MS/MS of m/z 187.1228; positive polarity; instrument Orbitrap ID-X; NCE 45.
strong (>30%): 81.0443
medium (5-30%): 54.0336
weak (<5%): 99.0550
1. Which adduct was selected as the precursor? [M+H]+
2. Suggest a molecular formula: C12H14N2
3. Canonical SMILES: Cc1cccc(Cc2cnc[nH]2)c1C
4. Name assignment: Detomidine
